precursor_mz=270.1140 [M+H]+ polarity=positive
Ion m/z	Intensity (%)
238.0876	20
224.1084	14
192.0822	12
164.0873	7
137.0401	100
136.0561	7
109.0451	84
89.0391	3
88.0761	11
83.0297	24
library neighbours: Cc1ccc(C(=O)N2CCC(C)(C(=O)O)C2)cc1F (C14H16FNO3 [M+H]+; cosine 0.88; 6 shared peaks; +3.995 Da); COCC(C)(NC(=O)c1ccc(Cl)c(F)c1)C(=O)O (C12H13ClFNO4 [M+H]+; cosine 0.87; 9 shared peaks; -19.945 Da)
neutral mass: 269.1063
formula: C13H16FNO4
precursor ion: C13H17FNO4+
fragments: 238.0876 C12H13FNO3+, 224.1084 C12H15FNO2+, 192.0822 C11H11FNO+, 137.0401 C8H6FO+, 109.0451 C7H6F+
smiles: COCC(C)(NC(=O)c1cc(C)cc(F)c1)C(=O)O
instrument: Bruker timsTOF Pro 2
collision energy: 20/40/60 eV combined
ccs: 160.6
